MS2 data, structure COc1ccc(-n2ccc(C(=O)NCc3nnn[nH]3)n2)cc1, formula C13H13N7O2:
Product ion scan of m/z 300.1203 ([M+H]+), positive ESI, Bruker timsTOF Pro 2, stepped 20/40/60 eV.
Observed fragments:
Abundant (30-100%): [201.0666]
Less abundant (5-30%): [129.0454,130.0529,142.0530,158.0479,200.0821]
Low abundance (0-5%): [103.0418,118.0651,121.0652,141.0453,146.0602,300.1208]
